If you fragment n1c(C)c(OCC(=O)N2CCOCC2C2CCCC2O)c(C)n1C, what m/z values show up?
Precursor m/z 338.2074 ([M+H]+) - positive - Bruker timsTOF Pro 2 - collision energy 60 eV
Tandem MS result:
70.0644 (199, C4H8N+), 72.0443 (208, C3H6NO+), 77.0389 (180, C6H5+), 79.0540 (150, C6H7+), 81.0698 (151, C6H9+), 86.0603 (628, C4H8NO+), 91.0542 (123, C7H7+), 97.0767 (182, C5H9N2+), 100.0759 (999, C5H10NO+), 109.0764 (200, C6H9N2+), 110.0611 (122, C6H8NO+), 123.0918 (119, C7H11N2+), 124.0639 (148, C6H8N2O+), 125.0713 (220, C6H9N2O+), 127.0862 (275, C6H11N2O+), 139.0870 (339, C7H11N2O+)
Ion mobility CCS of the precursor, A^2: 179.6
